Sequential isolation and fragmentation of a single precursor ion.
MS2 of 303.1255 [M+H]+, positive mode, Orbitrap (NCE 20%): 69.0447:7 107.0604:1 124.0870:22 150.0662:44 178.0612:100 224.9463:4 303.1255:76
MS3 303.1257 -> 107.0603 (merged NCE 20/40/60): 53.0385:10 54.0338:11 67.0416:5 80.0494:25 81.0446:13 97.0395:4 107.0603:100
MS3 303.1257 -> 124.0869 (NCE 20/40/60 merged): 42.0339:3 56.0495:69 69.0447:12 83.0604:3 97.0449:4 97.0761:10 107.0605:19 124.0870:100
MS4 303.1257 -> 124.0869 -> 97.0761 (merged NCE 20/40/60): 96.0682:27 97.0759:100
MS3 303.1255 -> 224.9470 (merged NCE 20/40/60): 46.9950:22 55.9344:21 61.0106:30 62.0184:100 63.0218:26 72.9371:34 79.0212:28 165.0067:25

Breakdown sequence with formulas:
C15H16FN4O2+ -(C9H9FN2O2)-> C6H7N2+
C15H16FN4O2+ -(C9H6FNO2)-> C6H10N3+ -(CHN)-> C5H9N2+
1. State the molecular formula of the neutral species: C15H15FN4O2
2. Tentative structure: C1(C)(Cn2cccn2)NC(=O)N(c2cc(C)ccc2F)C1=O
